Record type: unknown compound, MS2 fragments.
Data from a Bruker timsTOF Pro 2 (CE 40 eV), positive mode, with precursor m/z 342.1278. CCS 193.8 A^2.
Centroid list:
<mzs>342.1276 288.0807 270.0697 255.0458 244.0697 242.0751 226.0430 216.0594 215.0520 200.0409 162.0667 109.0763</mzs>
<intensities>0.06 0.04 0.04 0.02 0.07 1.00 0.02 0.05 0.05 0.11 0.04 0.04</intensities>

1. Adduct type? [M+H]+
2. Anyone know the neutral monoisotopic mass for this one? 341.1198
3. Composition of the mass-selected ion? C18H20N3O2S+
4. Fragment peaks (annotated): 242.0751 C13H12N3S+, 216.0594 C11H10N3S+, 200.0409 C11H8N2S+
5. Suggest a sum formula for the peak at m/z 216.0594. C11H10N3S+
6. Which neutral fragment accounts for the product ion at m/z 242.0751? C5H8O2
7. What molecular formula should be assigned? C18H19N3O2S
8. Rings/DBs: 11
9. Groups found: amide; benzene ring; imidazole; thiazole
10. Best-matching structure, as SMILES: CC(OCC1CC1)C(=O)Nc1ccc(-c2cn3ccsc3n2)cc1
